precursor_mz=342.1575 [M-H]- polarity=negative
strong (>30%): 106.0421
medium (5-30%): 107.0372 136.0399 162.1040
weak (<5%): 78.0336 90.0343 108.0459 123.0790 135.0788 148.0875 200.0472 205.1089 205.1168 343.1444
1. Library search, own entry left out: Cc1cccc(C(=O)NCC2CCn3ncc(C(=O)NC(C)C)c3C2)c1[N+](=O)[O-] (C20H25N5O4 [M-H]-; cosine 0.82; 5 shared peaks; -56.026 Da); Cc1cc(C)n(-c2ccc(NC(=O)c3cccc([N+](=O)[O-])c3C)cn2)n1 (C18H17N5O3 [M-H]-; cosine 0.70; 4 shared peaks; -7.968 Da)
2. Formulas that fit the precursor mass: C17H21N5O3 (+1.0 ppm), C15H23F2N5S (+1.6 ppm), C17H29NO2S2 (+2.3 ppm), C13H25F3N3O2P (+3.3 ppm), C13H29NO7S (-4.9 ppm); 42 CHNOPSFCl formulas within 10 ppm
3. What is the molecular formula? C17H21N5O3
4. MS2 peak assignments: 205.1089 C10H13N4O-; 162.1040 C9H12N3-; 136.0399 C7H6NO2-; 106.0421 C5H4N3-
5. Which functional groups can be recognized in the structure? amide; nitro; benzene ring
6. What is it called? 2-methyl-6-nitro-N-[3-(propan-2-yl)-5H,6H,7H,8H-[1,2,4]triazolo[4,3-a]pyridin-6-yl]benzamide
7. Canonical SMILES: Cc1cccc([N+](=O)[O-])c1C(=O)NC1CCc2nnc(C(C)C)n2C1
8. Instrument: Bruker timsTOF Pro 2
9. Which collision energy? 40 eV
10. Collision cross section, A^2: 184.4
